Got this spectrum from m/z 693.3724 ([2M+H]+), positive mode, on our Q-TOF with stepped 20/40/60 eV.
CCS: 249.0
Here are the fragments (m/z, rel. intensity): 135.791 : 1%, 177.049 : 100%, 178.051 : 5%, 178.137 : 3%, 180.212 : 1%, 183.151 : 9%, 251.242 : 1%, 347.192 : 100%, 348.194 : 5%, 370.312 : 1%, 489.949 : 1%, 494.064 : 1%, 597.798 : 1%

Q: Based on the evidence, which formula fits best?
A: C18H26N4OS
Q: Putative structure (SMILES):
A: C1(c2nc3sccn3c2CN2CCCC(NC(=O)C(C)C)C2)CC1
